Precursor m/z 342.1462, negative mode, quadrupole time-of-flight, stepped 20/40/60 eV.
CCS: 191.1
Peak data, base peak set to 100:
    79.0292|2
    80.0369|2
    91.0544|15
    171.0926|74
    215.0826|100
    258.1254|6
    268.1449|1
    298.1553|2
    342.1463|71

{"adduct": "[M-H]-", "formula": "C18H21N3O4", "smiles": "Cc1c(C(=O)N2CCOC(CC(=O)O)C2)cnn1Cc1ccccc1", "name": "2-[4-(1-benzyl-5-methyl-1H-pyrazole-4-carbonyl)morpholin-2-yl]acetic acid"}
